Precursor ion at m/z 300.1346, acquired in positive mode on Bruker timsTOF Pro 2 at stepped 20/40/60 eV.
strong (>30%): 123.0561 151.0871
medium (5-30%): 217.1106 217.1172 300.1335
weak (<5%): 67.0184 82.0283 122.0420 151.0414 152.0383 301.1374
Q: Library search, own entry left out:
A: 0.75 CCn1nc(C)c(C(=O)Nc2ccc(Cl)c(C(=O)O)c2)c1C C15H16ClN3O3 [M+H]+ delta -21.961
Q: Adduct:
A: [M+H-H2O]+
Q: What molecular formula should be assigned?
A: C16H19N3O4
Q: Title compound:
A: 4-(1-ethyl-3,5-dimethyl-1H-pyrazole-4-amido)-2-methoxybenzoic acid
Q: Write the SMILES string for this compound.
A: CCn1nc(C)c(C(=O)Nc2ccc(C(=O)O)c(OC)c2)c1C
